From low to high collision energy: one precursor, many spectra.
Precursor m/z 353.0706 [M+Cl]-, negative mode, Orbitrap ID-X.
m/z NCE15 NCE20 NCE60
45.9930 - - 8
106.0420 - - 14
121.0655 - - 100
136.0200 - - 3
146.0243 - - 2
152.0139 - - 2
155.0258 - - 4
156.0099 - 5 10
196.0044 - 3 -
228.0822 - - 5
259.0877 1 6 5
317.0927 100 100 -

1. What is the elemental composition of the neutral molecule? C16H15FN2O4
2. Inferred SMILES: CCc1ccc(OCC(=O)Nc2ccc(F)c([N+](=O)[O-])c2)cc1
